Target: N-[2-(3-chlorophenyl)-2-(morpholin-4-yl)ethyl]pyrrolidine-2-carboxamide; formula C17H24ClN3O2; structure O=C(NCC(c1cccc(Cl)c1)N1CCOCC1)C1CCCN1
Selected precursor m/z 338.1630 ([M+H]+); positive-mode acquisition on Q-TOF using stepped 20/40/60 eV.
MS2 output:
70.065	100	C4H8N+
91.054	5	C7H7+
118.066	20	C8H8N+
119.073	34	C8H9N+
154.042	42	C8H9ClN+
182.037	25	C9H9ClNO+
251.095	50	C13H16ClN2O+
338.163	45	C17H25ClN3O2+
